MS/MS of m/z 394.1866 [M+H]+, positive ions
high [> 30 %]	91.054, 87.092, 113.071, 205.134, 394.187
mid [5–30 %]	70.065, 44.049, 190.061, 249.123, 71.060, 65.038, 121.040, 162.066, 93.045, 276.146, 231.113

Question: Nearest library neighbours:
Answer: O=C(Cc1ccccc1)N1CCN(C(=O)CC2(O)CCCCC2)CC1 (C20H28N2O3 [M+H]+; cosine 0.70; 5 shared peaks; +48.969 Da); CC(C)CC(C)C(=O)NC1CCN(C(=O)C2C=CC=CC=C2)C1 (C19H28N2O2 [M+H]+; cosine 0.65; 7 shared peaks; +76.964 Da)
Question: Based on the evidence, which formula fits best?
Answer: C21H23N5O3
Question: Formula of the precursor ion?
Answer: C21H24N5O3+
Question: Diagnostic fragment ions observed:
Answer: 91.054 = benzyl/tropylium
Question: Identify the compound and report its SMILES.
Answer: C1CN(C(=O)Nc2cn(C)nc2-c2ccco2)CCN1C(=O)Cc1ccccc1
Question: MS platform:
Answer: Orbitrap ID-X, MSn scans merged into one pseudo-MS2
Question: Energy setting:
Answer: stepped or merged NCE 15/20/40/60
